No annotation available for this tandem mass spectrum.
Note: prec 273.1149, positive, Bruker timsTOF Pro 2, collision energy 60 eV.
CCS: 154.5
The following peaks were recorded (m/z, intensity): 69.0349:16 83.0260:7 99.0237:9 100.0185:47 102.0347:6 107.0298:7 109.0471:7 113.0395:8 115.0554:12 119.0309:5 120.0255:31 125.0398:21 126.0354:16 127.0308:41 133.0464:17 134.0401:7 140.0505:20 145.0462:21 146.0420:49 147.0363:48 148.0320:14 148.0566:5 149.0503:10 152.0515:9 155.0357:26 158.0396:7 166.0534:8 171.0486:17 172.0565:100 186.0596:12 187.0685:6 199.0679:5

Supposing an [M+H]+ ion, M works out to 273.1149 - 1.0073 = 272.1076 Da.
How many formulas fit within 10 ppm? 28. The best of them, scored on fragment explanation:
C14H13FN4O +1.0 ppm, 99%
C7H10F2N10 +6.7 ppm, 95%
C9H16N6O2S +7.6 ppm, 78%
Note: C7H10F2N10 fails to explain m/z 83.0260, but C14H13FN4O accounts for it as C3H3N2O+.
Most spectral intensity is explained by C14H13FN4O; it sits at +1.0 ppm with RDBE 10.
Fragment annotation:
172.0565 C11H7FN+, loss of C3H7N3O
171.0486 C11H6FN+, loss of C3H8N3O
147.0363 C8H4FN2+, loss of C6H10N2O
146.0420 C9H5FN+, loss of C5H9N3O
145.0462 C10H6F+, loss of C4H8N4O
120.0255 C7H3FN+, loss of C7H11N3O
100.0185 C7H2N+, loss of C7H12FN3O
Fragments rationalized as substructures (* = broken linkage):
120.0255 *c1cccc(F)c1C#N
100.0185 *c1cccc(*)c1C#N
Identified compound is 2-fluoro-6-[3-(3-methyl-1,2,4-oxadiazol-5-yl)pyrrolidin-1-yl]benzonitrile; C14H13FN4O; Cc1noc(C2CCN(c3cccc(F)c3C#N)C2)n1
